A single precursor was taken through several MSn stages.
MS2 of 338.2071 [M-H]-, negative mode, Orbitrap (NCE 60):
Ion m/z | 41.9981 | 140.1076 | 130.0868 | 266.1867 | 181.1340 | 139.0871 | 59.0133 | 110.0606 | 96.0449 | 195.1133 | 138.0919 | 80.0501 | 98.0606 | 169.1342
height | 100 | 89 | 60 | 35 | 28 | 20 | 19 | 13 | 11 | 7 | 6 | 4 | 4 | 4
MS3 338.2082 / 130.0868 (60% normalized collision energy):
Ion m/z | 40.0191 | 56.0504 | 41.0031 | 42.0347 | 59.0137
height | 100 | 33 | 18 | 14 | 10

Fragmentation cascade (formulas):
C17H28N3O4-, minus C11H16N2O2 gives C6H12NO2-
Formula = C17H29N3O4
Smiles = CC(C)N(CCC(=O)O)C(=O)C1CCCN(C(=O)N2CCCC2)C1
